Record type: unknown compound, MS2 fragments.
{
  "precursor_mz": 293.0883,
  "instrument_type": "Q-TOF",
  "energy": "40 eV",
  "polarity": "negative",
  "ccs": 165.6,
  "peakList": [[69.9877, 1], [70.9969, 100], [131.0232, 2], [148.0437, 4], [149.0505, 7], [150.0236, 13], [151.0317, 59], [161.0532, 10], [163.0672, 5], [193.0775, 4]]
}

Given [M-H]-, one obtains M = 293.0883 + 1.0073 = 294.0956 Da.
10 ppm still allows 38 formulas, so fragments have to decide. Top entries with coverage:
C13H15FN4OS +1.8 ppm, 100%
C8H10F4N8 -3.0 ppm, 99%
C13H12F2N4O2 +9.3 ppm, 100%
In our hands C13H15FN4OS and C13H12F2N4O2 covered the product ions equally; we went with C13H15FN4OS (+1.8 ppm, RDBE 8).
Peak-by-peak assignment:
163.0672 C9H8FN2-, loss of C4H6N2OS
161.0532 C9H6FN2-, loss of C4H8N2OS
151.0317 C7H4FN2O-, loss of C6H10N2S
150.0236 C7H3FN2O-, loss of C6H11N2S
Assign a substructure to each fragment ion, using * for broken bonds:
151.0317 *Nc1cc(F)ccc1NC(*)=O
150.0236 *Nc1cc(F)ccc1NC(*)=O
ID: Cc1nnsc1C(=O)Nc1ccc(F)cc1NC(C)C  FORMULA: C13H15FN4OS
